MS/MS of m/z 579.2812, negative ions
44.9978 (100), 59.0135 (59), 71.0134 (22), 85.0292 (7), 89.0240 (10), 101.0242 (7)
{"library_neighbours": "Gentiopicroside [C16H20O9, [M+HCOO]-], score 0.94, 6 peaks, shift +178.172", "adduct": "[M+HCOO]-", "formula": "C29H42O9", "precursor_ion": "C30H43O11-", "fragments": "71.0134 C3H3O2-, 59.0135 C2H3O2-, 44.9978 CHO2-", "class": "Steroids and steroid derivatives / Steroidal glycosides", "smiles": "CC12CCC(OC3OC(CO)C(O)C(O)C3O)CC1=CCC1C2CCC2(C)C(C3=CC(=O)OC3)CCC12O", "instrument": "Orbitrap ID-X", "collision_energy": "NCE 60"}
